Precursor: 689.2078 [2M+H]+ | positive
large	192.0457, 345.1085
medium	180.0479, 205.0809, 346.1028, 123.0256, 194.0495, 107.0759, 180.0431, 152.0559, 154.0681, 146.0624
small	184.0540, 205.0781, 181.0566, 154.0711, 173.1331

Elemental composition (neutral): C18H17FN2O2S
Major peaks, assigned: 192.0457 C10H7FNO2+, 180.0479 C9H10NOS+, 154.0681 C8H12NS+
Identify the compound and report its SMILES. c1c2c(cc(F)c1C(=O)N(C)c1cccc(SC)c1)NC(=O)CC2
MS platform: Bruker timsTOF Pro 2
Energy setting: 60 eV
